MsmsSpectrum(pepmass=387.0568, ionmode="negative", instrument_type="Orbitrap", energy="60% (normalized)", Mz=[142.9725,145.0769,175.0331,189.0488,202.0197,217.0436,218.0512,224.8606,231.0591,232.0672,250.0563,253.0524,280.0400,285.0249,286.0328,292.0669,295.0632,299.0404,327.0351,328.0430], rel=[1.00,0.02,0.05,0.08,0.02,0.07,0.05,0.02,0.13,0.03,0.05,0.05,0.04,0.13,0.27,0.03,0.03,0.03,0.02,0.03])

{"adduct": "[M-H]-", "formula": "C19H17ClN2O3S", "fragments": "285.0249 C15H10ClN2S-, 231.0591 C12H11N2OS-, 217.0436 C11H9N2OS-, 189.0488 C10H9N2S-, 142.9725 C6H4ClS-", "smiles": "Cc1c(Sc2ccc(Cl)cc2)c2c(NC(C)=O)cccc2n1CC(=O)O"}
